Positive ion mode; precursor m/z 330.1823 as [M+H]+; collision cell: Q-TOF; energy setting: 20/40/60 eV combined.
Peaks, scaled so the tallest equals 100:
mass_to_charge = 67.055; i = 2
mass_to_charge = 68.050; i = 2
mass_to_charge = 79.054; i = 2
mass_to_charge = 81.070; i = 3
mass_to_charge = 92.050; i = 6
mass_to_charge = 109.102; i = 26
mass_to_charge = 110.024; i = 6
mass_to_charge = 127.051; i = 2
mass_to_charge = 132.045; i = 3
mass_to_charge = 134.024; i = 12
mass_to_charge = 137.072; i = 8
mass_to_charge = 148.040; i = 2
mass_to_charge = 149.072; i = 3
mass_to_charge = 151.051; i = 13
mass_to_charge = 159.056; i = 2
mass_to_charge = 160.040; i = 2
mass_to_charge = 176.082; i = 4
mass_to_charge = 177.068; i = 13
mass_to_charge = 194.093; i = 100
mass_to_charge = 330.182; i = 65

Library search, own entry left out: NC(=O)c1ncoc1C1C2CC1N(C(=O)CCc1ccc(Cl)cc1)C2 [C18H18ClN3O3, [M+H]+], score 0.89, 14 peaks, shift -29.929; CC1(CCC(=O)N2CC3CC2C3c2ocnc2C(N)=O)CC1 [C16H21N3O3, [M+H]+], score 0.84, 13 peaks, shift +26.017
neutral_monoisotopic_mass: 329.1739
Formulas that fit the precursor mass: C16H28NO4P (-1.7 ppm), C18H23N3O3 (+3.3 ppm), C13H21F2N7O (-7.7 ppm); 35 CHNOPSFCl formulas within 10 ppm
Write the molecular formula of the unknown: C18H23N3O3
Assign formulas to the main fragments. 194.093 C9H12N3O2+; 151.051 C7H7N2O2+; 109.102 C8H13+
Which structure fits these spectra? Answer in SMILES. C1C2CN(C(=O)C3CCC4(CC3)CC4)C1C2c1ocnc1C(N)=O
